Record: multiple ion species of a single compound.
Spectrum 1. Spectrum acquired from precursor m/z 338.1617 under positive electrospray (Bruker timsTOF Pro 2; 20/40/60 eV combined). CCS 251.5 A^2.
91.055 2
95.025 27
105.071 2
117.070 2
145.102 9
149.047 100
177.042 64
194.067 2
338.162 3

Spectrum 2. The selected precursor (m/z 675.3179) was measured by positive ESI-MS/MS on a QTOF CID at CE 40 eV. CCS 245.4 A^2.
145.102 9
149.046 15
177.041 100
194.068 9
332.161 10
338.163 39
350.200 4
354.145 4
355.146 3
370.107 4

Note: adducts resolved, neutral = 337.1544 from 338.1617 as [M+H]+, 337.1553 from 675.3179 as [2M+H]+.
Molecular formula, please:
C18H19N5O2
Annotate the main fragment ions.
from the [M+H]+ precursor, 177.042 C7H5N4O2+, 149.047 C6H5N4O+, 145.102 C11H13+
Which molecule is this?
5-[2-(3,3-dimethyl-2-phenylazetidin-1-yl)-2-oxoethyl]-4H,5H-pyrazolo[1,5-d][1,2,4]triazin-4-one
Propose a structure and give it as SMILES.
c1cccc(C2N(C(=O)Cn3ncn4nccc4c3=O)CC2(C)C)c1
